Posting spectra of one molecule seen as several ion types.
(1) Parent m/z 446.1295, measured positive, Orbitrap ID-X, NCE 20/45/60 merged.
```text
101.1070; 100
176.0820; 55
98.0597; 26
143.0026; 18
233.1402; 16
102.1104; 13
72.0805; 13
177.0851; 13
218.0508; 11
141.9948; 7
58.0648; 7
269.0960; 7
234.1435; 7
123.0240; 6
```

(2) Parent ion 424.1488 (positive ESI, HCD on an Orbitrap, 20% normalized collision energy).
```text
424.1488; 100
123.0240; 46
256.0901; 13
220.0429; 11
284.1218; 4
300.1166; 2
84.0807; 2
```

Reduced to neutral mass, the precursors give 423.1403 from 446.1295 as [M+Na]+, 423.1415 from 424.1488 as [M+H]+.
formula	C23H22FN3O2S
fragments	from the [M+H]+ precursor, 284.1218 C16H18N3S+; 256.0901 C14H14N3S+; 123.0240 C7H4FO+
smiles	O=C(c1ccc(F)cc1)N1CCCN(C(=O)c2csc(Cc3ccccc3)n2)CC1
